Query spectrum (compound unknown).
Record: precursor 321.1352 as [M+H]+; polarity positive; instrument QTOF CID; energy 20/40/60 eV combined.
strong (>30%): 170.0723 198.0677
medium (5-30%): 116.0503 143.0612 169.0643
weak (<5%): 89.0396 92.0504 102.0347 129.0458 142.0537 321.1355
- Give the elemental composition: C18H16N4O2
- Can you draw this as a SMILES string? c1cccc(NC(=O)c2cccc(Nc3cnccn3)c2)c1OC
